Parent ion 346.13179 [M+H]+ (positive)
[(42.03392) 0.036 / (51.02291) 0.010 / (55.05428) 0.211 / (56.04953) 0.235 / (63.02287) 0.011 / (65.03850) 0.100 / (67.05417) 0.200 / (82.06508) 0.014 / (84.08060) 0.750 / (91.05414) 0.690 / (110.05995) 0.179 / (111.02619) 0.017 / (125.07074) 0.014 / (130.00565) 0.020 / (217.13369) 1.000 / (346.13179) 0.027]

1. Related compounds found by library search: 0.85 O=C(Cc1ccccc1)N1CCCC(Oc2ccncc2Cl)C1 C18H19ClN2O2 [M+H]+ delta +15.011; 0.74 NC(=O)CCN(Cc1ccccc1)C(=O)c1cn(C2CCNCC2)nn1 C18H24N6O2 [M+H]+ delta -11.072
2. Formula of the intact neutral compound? C18H20ClN3O2
3. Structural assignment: O=C(NCc1ccccc1)N1CCC(Oc2ncccc2Cl)CC1
4. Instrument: Orbitrap ID-X, MSn scans merged into one pseudo-MS2
5. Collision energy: NCE 15/20/40/60 merged
